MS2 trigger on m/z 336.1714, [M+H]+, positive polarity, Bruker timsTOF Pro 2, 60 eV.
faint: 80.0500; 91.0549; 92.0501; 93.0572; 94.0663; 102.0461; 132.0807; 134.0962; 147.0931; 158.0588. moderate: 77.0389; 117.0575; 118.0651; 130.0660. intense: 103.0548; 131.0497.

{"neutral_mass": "335.1634", "precursor_ion": "C20H22N3O2+", "fragments": "131.0497 C9H7O+; 130.0660 C9H8N+; 118.0651 C8H8N+; 103.0548 C8H7+; 77.0389 C6H5+", "diagnostic_ions": "77.0389 = phenyl", "formula": "C20H21N3O2", "rdbe": "12", "groups": "lactam, secondary amine, benzene ring, pyridine, furan", "smiles": "CN1C(=O)CC(CNCc2coc3ccccc23)C1c1cccnc1", "name": "(4S,5R)-4-({[(1-benzofuran-3-yl)methyl]amino}methyl)-1-methyl-5-(pyridin-3-yl)pyrrolidin-2-one"}
